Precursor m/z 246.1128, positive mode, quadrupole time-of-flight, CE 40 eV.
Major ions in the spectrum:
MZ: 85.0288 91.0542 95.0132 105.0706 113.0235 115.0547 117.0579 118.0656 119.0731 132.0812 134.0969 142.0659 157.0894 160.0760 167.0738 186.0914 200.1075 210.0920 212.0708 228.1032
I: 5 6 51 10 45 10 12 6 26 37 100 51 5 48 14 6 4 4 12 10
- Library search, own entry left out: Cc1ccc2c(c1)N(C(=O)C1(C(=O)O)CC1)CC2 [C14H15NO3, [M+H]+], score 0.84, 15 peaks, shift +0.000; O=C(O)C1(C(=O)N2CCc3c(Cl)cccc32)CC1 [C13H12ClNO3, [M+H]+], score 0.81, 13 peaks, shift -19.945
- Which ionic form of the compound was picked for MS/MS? [M+H]+
- Determine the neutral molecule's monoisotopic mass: 245.1052
- Which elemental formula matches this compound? C14H15NO3
- What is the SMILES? Cc1cccc2c1CCN2C(=O)C1(C(=O)O)CC1
